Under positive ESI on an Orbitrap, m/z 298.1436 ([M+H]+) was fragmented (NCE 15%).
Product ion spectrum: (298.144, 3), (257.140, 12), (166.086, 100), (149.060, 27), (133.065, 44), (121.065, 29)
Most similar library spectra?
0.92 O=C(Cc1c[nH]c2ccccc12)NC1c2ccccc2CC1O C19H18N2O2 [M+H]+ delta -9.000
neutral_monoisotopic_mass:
297.1365
Formula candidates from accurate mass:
C16H21F2NS (+0.2 ppm), C18H19NO3 (-0.6 ppm), C9H21FN5O3P (-0.9 ppm), C13H19F4NO2 (+3.8 ppm), C12H25Cl2N3O (-3.9 ppm); 16 CHNOPSFCl formulas within 5 ppm
Composition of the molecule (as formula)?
C18H19NO3
Fragment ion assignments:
257.140 C16H19NO2+; 166.086 C9H12NO2+; 149.060 C9H9O2+; 133.065 C9H9O+; 121.065 C8H9O+
Elucidated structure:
COc1cccc(CC(=O)NC2c3ccccc3CC2O)c1
